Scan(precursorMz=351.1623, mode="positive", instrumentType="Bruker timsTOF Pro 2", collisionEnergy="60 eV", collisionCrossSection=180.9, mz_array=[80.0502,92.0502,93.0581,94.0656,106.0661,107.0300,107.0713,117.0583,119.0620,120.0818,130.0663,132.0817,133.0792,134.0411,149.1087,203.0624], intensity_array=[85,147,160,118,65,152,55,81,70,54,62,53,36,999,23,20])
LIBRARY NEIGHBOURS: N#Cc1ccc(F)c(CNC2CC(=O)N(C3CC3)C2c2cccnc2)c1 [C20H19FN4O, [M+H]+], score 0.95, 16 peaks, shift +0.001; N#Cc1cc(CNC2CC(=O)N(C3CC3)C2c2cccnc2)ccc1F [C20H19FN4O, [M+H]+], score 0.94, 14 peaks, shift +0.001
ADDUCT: [M+H]+
CANDIDATE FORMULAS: C20H19FN4O (+2.1 ppm), C11H25ClF2N4O4 (+5.1 ppm), C13H26ClF3N2O3 (-9.7 ppm); 63 CHNOPSFCl formulas within 10 ppm
FORMULA: C20H19FN4O
PRECURSOR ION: C20H20FN4O+
FRAGMENTS: 134.0411 C8H5FN+, 107.0300 C7H4F+, 94.0656 C6H8N+
SMILES: c1cc(C#N)c(F)cc1CNC1CC(=O)N(C2CC2)C1c1cccnc1
